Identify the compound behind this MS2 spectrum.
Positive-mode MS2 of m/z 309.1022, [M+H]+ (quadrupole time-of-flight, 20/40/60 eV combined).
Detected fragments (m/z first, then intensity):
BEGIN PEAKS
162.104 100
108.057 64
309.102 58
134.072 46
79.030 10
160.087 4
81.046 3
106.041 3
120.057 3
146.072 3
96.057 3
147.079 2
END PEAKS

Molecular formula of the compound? C13H16N4O3S. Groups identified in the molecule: aniline nitrogen; sulfonamide; piperidine; furan; pyrimidine. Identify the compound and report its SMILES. O=S(=O)(NC1CCN(c2ncccn2)CC1)c1ccco1.
